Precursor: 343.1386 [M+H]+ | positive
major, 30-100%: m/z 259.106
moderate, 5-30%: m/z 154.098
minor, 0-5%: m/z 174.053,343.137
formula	C15H17F3N4O2
name	2-{ethyl[(3-methyl-1,2,4-oxadiazol-5-yl)methyl]amino}-N-[2-(trifluoromethyl)phenyl]acetamide
smiles	CCN(CC(=O)Nc1ccccc1C(F)(F)F)Cc1nc(C)no1
instrument	Bruker timsTOF Pro 2
collision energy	20 eV
ccs	176.4
